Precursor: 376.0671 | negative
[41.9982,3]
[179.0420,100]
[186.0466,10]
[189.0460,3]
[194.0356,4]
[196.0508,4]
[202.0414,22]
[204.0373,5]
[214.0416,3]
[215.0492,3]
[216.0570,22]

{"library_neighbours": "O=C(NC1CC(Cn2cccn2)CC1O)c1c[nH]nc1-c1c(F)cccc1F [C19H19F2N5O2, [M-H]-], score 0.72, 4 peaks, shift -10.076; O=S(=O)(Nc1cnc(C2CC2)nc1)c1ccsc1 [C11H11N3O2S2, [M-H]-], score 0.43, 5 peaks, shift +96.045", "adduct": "[M-H]-", "candidate_formulas": "C18H14ClF2N3O2 (+0.3 ppm), C13H20ClN5O2S2 (-0.8 ppm), C13H11F4N5O4 (-0.9 ppm), C12H19Cl2F6NO (-1.1 ppm), C14H15F3N3O4P (-2.3 ppm); 72 CHNOPSFCl formulas within 5 ppm", "formula": "C18H14ClF2N3O2", "smiles": "O=C(NCC(O)c1cccc(Cl)c1)c1cn[nH]c1-c1c(F)cccc1F", "instrument": "Orbitrap ID-X", "collision_energy": "45% (normalized)"}
